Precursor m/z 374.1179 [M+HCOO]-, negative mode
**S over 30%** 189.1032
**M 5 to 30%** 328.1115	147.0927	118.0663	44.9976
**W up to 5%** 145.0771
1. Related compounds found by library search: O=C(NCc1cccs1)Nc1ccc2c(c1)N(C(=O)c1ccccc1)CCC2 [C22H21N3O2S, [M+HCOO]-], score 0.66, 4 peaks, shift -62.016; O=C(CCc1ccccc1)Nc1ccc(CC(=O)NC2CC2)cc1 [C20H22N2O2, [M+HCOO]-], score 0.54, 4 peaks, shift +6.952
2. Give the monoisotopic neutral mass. 329.1198
3. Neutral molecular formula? C17H19N3O2S
4. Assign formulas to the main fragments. 328.1115 C17H18N3O2S-; 189.1032 C11H13N2O-; 147.0927 C9H11N2-; 118.0663 C8H8N-
5. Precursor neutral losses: CH2O2 (formic acid from the adduct) to 328.1115
6. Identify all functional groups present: amide; urea; benzene ring; thiophene
7. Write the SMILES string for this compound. CC(=O)N1CCc2ccc(NC(=O)NCc3cccs3)cc2C1
8. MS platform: Orbitrap ID-X, MSn scans merged into one pseudo-MS2
9. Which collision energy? merged NCE 15/20/40/60
